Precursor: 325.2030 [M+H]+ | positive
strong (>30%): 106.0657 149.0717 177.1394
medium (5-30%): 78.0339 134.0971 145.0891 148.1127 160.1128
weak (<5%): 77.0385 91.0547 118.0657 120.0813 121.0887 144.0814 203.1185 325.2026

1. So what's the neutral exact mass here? 324.1950
2. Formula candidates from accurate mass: C19H24N4O (+2.2 ppm), C11H28N6O3S (+4.2 ppm), C13H26F2N4O3 (-4.9 ppm); 24 CHNOPSFCl formulas within 10 ppm
3. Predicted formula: C19H24N4O
4. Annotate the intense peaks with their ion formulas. 177.1394 C11H17N2+, 149.0717 C8H9N2O+, 106.0657 C7H8N+
5. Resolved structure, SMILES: N1(C)CC(C)N(C(=O)NC(C)c2ccccn2)Cc2ccccc21
6. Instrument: Bruker timsTOF Pro 2
7. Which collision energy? stepped 20/40/60 eV
8. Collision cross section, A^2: 174.6
